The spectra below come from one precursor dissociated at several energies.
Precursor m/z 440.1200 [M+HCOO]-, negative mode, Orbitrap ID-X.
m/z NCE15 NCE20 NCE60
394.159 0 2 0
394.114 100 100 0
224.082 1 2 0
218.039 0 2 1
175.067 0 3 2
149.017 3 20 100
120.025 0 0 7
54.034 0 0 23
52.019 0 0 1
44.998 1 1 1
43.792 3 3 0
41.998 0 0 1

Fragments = 394.114 C20H17FN5OS-; 54.034 C3H4N-
Formula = C20H18FN5OS
Smiles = Cn1nc(-c2ccc(F)cc2)cc1C(=O)NCCn1ccc(-c2ccsc2)n1
